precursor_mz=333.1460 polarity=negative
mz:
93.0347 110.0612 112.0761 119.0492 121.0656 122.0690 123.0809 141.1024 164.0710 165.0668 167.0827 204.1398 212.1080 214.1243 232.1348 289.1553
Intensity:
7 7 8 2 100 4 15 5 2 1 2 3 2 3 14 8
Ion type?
[M-H]-
Formula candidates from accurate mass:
C17H22N2O5 (+1.2 ppm), C10H25ClF2N6S (+4.4 ppm), C18H23FN2OS (+5.3 ppm), C17H25ClF2O2 (+6.5 ppm), C12H20F2N6O3 (-9.6 ppm); 50 CHNOPSFCl formulas within 10 ppm
Formula:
C17H22N2O5
Parent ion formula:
C17H21N2O5-
In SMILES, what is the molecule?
CNC(=O)C1CCC(C(=O)O)N(C(=O)c2occ3c2CCCC3)C1
MS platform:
Bruker timsTOF Pro 2
Energy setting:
40 eV
CCS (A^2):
178.9
